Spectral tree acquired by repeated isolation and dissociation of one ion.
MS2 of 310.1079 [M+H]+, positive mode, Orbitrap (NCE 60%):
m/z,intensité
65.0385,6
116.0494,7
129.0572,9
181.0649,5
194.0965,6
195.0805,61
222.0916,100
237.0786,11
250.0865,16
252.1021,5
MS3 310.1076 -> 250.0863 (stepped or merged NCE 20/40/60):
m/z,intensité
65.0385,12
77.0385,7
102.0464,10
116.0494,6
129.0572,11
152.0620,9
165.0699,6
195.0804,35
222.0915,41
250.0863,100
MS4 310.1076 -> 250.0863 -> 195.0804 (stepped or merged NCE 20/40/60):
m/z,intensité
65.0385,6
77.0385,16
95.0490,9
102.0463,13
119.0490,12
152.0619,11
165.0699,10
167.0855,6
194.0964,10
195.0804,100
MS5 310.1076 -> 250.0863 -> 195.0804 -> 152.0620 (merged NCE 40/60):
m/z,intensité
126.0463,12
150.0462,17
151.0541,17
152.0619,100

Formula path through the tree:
C18H16NO4+ -(C2H4O2)-> C16H12NO2+ -(C2HNO)-> C14H11O+ -(C2H3O)-> C12H8+
Formula: C18H15NO4. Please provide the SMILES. COC(=O)c1nc(C)c2cc(Oc3ccccc3)ccc2c1O.
